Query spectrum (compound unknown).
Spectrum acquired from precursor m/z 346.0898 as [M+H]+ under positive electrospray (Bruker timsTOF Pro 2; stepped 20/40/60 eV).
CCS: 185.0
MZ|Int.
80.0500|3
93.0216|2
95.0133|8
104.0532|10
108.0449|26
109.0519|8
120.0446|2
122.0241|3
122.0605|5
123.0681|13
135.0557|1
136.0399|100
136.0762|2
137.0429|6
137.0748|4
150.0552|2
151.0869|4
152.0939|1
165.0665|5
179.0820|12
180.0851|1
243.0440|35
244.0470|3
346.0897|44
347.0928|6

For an [M+H]+ ion, the uncharged species has mass 346.0898 - 1.0073 = 345.0825 Da.
90 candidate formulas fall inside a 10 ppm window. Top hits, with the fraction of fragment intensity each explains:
C14H15N7S2 -1.5 ppm, 90%
C11H13F2N7O2S +1.7 ppm, 98%
C13H19N3O4S2 +2.4 ppm, 98%
C16H10F3N5O -3.5 ppm, 91%
Candidate C13H19N3O4S2 preferred (+2.4 ppm, RDBE 6); candidates such as C11H13F2N7O2S achieve the same coverage only with more heteroatom kinds.
Subformula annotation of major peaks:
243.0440 C9H11N2O4S+, loss of C4H9NS
179.0820 C9H11N2O2+, loss of C4H9NO2S2
165.0665 C8H9N2O2+, loss of C5H11NO2S2
151.0869 C8H11N2O+, loss of C5H9NO3S2
137.0748 C4H13N2OS+, loss of C9H7NO3S
136.0399 C7H6NO2+, loss of C6H14N2O2S2
108.0449 C6H6NO+, loss of C7H14N2O3S2
104.0532 C4H10NS+, loss of C9H10N2O4S
80.0500 C5H6N+, loss of C8H14N2O4S2
Here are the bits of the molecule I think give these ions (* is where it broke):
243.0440 *S(=O)(=O)CCNC(=O)c1ccc(OC)nc1
179.0820 *CCNC(=O)c1ccc(OC)nc1
165.0665 *CNC(=O)c1ccc(OC)nc1
151.0869 *CCNC(=O)c1ccc(*)nc1
Output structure COc1ccc(C(=O)NCCS(=O)(=O)N2CCSCC2)cn1, formula C13H19N3O4S2.
